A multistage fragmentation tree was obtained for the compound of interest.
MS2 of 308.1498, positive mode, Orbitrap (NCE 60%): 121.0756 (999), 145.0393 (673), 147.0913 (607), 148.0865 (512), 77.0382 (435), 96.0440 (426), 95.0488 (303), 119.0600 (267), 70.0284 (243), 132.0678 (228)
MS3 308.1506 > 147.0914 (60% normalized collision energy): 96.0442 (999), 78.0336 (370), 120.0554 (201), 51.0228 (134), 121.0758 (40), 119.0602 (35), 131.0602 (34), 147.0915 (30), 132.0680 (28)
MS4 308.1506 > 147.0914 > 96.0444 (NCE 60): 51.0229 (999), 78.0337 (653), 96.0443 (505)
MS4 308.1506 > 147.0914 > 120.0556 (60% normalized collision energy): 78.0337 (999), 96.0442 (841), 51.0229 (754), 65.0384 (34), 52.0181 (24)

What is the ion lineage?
C17H18N5O+ -(C8H7N3O)-> C9H11N2+
Question: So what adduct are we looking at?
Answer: [M+H]+
Question: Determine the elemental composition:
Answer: C17H17N5O
Question: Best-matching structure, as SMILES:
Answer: c1ccc(-c2noc(N3CCN(c4ccccn4)CC3)n2)cc1
Question: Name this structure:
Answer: 1-(3-PHENYL-1,2,4-OXADIAZOL-5-YL)-4-(PYRIDIN-2-YL)PIPERAZINE
